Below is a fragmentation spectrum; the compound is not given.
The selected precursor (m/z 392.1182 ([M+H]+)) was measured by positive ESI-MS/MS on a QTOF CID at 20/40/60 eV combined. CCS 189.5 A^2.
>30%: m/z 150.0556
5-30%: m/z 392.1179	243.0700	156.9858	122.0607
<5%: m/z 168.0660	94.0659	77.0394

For [M+H]+ the neutral molecule weighs 392.1182 - 1.0073 = 391.1109.
formula_candidates=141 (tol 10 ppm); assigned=C19H19ClFN3O3; error=+2.6 ppm; rdbe=11
Assign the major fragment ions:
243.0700 C11H13ClFN2O+, loss of C8H7NO2
156.9858 C7H3ClFO+, loss of C12H17N3O2
Cleaved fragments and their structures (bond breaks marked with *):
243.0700 *N1CCN(C(=O)c2c(F)cccc2Cl)CC1
156.9858 *C(=O)c1c(F)cccc1Cl
These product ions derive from c1c(CC)c[nH]c(=O)c1C(=O)N1CCN(C(=O)c2c(F)cccc2Cl)CC1, molecular formula C19H19ClFN3O3.
